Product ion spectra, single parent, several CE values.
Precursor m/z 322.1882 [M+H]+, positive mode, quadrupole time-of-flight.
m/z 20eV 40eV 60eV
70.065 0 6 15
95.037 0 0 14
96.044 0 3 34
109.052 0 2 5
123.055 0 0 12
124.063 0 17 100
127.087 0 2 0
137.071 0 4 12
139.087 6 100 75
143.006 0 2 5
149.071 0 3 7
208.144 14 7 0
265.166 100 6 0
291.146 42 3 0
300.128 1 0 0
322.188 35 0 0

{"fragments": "291.146 C14H19N4O3+; 265.166 C13H21N4O2+; 208.144 C11H18N3O+; 139.087 C7H11N2O+; 137.071 C7H9N2O+; 123.055 C6H7N2O+; 96.044 C5H6NO+; 70.065 C4H8N+", "formula": "C15H23N5O3", "smiles": "CNC(=O)NCC(=O)N1CCC(Oc2cccnc2N(C)C)C1"}
